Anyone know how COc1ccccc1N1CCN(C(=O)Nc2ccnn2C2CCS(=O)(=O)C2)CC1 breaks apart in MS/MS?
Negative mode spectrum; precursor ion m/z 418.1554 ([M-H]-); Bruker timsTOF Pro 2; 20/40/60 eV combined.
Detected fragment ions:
strong (>30%): 108.0208 300.1475
medium (5-30%): 177.1039 418.1564
CCS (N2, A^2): 205.8
